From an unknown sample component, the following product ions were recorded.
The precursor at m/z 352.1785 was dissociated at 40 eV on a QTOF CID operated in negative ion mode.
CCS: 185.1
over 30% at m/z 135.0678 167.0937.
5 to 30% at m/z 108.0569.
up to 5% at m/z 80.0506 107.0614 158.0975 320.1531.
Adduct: [M-H]-
Formula: C19H23N5O2
Smiles: COC1CN(C(=O)CCc2cn(C)c3ccccc23)CC1c1c[nH]nn1
